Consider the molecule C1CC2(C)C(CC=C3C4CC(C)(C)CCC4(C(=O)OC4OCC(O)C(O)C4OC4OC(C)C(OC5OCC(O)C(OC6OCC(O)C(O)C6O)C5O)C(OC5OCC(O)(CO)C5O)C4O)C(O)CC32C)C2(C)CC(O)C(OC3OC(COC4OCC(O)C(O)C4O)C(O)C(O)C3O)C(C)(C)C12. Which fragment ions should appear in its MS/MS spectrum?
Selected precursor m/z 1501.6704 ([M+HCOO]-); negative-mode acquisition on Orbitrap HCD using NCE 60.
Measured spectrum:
71.013 = 100
73.029 = 56
85.029 = 84
113.024 = 57
115.040 = 46
131.035 = 58
